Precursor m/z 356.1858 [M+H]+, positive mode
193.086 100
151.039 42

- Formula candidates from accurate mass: C21H25NO4 (+0.5 ppm), C18H26FNO5 (-2.8 ppm), C14H22F5N5 (-2.9 ppm), C15H34NO2PS2 (+4.7 ppm); 21 CHNOPSFCl formulas within 5 ppm
- Molecular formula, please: C21H25NO4
- Please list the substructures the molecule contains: amide; methoxy; benzene ring
- Proposed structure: c1cc(C(=O)NCC2OCCc3ccccc32)cc(OC)c1OCCC
- Which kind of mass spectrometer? Orbitrap ID-X
- Energy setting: 30% (normalized)
